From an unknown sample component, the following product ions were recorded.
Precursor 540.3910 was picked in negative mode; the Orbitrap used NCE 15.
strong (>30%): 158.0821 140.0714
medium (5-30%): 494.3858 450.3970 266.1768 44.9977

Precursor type [M+HCOO]-; M(neutral) = 540.3910 - 44.9982 = 495.3928 Da.
Taking C29H53NO5 from the 13 candidates at 5 ppm (+0.9 ppm error, RDBE 4).
Interpreting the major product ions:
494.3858 C29H52NO5-, loss of formic acid from the adduct (CH2O2)
266.1768 C15H24NO3-, loss of C15H30O4
158.0821 C7H12NO3-, loss of C23H42O4
140.0714 C7H10NO2-, loss of C23H44O5
44.9977 CHO2-, loss of C29H53NO5
Fragment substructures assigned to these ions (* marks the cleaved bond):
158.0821 *OC(=O)C(CC(C)C)NC=O
140.0714 *C(=O)C(CC(C)C)NC=O
Class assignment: Carboxylic acids and derivatives / Amino acids, peptides, and analogues
Compound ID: orlistat; molecular formula C29H53NO5; SMILES CCCCCCCCCCCC(CC1OC(=O)C1CCCCCC)OC(=O)C(CC(C)C)NC=O
